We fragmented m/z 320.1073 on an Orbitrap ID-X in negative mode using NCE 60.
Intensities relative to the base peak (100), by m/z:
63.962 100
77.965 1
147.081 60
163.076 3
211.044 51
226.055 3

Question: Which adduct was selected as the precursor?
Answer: [M-H]-
Question: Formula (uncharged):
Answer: C15H19N3O3S
Question: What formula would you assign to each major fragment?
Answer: 211.044 C10H11O3S-, 147.081 C10H11O-, 63.962 O2S-
Question: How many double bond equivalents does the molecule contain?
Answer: 8
Question: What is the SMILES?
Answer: c12cc(S(=O)(=O)Nc3c(C)n[nH]c3C)ccc1OC(C)(C)C2
